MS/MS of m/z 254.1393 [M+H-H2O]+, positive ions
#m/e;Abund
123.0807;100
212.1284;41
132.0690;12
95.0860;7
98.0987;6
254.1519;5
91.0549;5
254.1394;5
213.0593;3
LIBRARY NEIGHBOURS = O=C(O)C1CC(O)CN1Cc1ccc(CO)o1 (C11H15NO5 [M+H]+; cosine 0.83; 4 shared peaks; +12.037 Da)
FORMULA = C13H21NO5
FRAGMENTS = 212.1284 C11H18NO3+; 123.0807 C8H11O+; 95.0860 C7H11+; 91.0549 C7H7+
SMILES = C(=O)(NC1(CC(=O)O)CCCCC1)C1COCCO1
NAME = 2-[1-(1,4-dioxane-2-amido)cyclohexyl]acetic acid
INSTRUMENT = Bruker timsTOF Pro 2
COLLISION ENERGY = 20 eV
CCS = 154.8
